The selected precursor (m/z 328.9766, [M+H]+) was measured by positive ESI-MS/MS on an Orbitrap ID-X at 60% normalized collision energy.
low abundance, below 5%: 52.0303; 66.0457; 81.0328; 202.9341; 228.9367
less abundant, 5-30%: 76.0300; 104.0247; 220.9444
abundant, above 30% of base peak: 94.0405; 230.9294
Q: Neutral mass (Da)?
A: 327.9709
Q: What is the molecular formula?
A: C11H9IN2O2
Q: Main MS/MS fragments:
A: 230.9294 C7H4IO+; 104.0247 C7H4O+; 76.0300 C6H4+
Q: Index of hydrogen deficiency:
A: 8
Q: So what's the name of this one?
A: 2-iodo-N-(5-methyl-1,2-oxazol-3-yl)benzamide
Q: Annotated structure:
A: Cc1cc(NC(=O)c2ccccc2I)no1
